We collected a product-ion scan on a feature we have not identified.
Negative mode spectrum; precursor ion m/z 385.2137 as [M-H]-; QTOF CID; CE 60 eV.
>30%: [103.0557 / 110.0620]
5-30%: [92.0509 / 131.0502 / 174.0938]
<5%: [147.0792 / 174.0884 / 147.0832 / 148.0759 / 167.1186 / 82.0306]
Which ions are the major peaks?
174.0938 C11H12NO-, 131.0502 C9H7O-, 110.0620 C6H8NO-, 103.0557 C8H7-, 92.0509 C6H6N-
How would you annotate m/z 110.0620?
C6H8NO-
The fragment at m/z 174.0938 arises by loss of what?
C11H17NO3
MolecularFormula:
C22H30N2O4
Unsaturation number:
9
Translate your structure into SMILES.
CC1CCCN(C(=O)C2CCN(C(=O)CC(C(=O)O)c3ccccc3)CC2)C1
Name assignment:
4-[4-(3-methylpiperidine-1-carbonyl)piperidin-1-yl]-4-oxo-2-phenylbutanoic acid
